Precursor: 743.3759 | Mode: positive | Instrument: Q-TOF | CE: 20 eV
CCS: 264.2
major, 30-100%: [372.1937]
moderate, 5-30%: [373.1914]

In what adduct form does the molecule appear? [2M+H]+
Neutral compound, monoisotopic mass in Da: 371.1845
Best-fit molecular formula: C20H25N3O4
What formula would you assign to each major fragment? 372.1937 C20H26N3O4+
